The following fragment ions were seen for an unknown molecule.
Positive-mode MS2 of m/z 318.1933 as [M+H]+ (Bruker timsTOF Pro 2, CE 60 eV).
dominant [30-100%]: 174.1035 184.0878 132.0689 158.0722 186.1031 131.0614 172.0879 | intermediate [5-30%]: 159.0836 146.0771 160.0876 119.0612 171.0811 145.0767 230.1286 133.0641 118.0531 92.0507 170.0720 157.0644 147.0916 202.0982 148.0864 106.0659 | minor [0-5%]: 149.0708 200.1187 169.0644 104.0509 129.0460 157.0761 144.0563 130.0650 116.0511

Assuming [M+H]+, subtracting the adduct gives 318.1933 - 1.0073 = 317.1860 Da for the neutral.
Accurate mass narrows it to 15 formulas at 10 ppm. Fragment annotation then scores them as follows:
C13H24FN5O3 -0.9 ppm, 19%
C14H28N3O3P -2.5 ppm, 18%
C16H23N5O2 +2.7 ppm, 91%
C11H21F2N9 -8.7 ppm, 42%
Taking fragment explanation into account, C16H23N5O2 ranks highest (+2.7 ppm; RDBE 8).
Reading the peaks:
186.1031 C11H12N3+, loss of C5H12N2O2
184.0878 C11H10N3+, loss of C5H14N2O2
174.1035 C10H12N3+, loss of C6H12N2O2
158.0722 C9H8N3+, loss of C7H16N2O2
132.0689 C8H8N2+, loss of C8H16N3O2
Product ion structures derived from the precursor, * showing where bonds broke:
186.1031 *CCN(C*)c1nc2ccccc2n1C
184.0878 *CCN(C*)c1nc2ccccc2n1C
132.0689 *c1nc2ccccc2n1C
Structure: CN(CC(N)=O)CC1CN(c2nc3ccccc3n2C)CCO1 (C16H23N5O2).
